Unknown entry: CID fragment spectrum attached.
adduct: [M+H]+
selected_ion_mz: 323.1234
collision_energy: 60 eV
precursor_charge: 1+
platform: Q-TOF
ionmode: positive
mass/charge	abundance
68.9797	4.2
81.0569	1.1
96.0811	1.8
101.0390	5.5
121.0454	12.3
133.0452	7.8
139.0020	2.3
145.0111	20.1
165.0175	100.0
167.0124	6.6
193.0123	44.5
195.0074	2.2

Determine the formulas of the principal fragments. 193.0123 C10H6FOS+; 165.0175 C9H6FS+; 145.0111 C9H5S+. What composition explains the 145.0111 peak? C9H5S+. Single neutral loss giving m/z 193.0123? C6H14N2O. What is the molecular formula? C16H19FN2O2S. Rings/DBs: 8. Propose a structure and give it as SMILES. O=C(c1sc2cc(F)ccc2c1C)N1CCC(O)(CN)CC1. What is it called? 4-(aminomethyl)-1-(6-fluoro-3-methyl-1-benzothiophene-2-carbonyl)piperidin-4-ol.
